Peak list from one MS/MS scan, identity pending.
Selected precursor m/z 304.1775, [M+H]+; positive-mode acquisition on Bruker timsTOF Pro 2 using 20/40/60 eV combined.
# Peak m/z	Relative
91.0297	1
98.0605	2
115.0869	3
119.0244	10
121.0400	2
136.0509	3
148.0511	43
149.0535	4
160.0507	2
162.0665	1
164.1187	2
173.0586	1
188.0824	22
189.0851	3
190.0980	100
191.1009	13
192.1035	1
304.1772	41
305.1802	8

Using [M+H]+, the arithmetic 304.1775 - 1.0073 gives 303.1702 Da for M.
We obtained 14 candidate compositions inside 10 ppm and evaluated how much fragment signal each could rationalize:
C10H24F3N5S -0.8 ppm, 15%
C12H22FN5O3 -1.5 ppm, 13%
C15H21N5O2 +2.3 ppm, 87%
C10H22ClN9 +5.1 ppm, 86%
C10H19F2N9 -9.6 ppm, 63%
The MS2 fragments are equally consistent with C15H21N5O2 and with C10H22ClN9; C15H21N5O2 is the formula (+2.3 ppm, RDBE 8).
Peak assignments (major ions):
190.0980 C10H12N3O+, loss of C5H10N2O
188.0824 C10H10N3O+, loss of C5H12N2O
148.0511 C7H6N3O+, loss of C8H16N2O
119.0244 C6H3N2O+, loss of C9H19N3O
These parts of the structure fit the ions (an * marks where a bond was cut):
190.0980 *C(=O)Nc1ccc(N2CCCC2)nc1
188.0824 *C(=O)Nc1ccc(N2CCCC2)nc1
119.0244 *C(=O)Nc1ccc(*)nc1
We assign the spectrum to N1-[6-(pyrrolidin-1-yl)pyridin-3-yl]pyrrolidine-1,3-dicarboxamide, formula C15H21N5O2, SMILES c1cc(N2CCCC2)ncc1NC(=O)N1CCC(C(N)=O)C1.
